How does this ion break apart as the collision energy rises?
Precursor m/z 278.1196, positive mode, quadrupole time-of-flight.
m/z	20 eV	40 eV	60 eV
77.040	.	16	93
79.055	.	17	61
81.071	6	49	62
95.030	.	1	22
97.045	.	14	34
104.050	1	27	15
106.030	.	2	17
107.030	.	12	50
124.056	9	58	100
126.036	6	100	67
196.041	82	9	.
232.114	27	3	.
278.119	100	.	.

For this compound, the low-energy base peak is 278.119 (C15H17FNO3+) and the high-energy base peak is 124.056 (C7H7FN+).
{"adduct": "[M+H]+", "fragments": "232.114 C14H15FNO+; 196.041 C9H7FNO3+; 124.056 C7H7FN+; 107.030 C7H4F+; 97.045 C6H6F+; 95.030 C6H4F+; 81.071 C6H9+", "formula": "C15H16FNO3", "smiles": "O=C(O)Cc1ccc(NC(=O)C2CC=CCC2)cc1F"}
